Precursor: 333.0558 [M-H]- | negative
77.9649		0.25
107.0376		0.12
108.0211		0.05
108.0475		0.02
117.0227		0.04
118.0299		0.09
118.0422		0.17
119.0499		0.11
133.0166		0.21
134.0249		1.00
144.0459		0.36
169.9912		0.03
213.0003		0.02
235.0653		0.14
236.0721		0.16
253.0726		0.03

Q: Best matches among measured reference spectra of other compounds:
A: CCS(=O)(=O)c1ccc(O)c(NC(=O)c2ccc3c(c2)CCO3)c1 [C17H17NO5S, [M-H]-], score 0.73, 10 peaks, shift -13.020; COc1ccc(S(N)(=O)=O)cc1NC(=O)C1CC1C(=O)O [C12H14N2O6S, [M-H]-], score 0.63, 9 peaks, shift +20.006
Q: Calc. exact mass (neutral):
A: 334.0623
Q: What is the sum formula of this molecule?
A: C15H14N2O5S
Q: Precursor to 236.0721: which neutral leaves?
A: H3NO3S
Q: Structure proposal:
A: NS(=O)(=O)c1ccc(O)c(NC(=O)c2ccc3c(c2)CCO3)c1
Q: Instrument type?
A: Bruker timsTOF Pro 2
Q: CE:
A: 60 eV
Q: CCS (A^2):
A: 182.9
